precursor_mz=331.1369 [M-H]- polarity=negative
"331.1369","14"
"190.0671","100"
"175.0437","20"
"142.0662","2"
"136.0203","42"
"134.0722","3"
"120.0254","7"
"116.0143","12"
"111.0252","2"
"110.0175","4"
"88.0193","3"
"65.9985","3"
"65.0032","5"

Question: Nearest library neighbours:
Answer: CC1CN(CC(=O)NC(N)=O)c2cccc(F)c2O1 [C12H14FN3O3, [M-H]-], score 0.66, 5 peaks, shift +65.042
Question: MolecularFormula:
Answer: C17H18F2N4O
Question: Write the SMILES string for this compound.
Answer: Cc1ccc(N2CCCC(C(=O)Nc3ccc(F)cc3F)C2)nn1
Question: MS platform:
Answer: Orbitrap ID-X, MSn scans merged into one pseudo-MS2
Question: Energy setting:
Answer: merged NCE 20/30/40/60
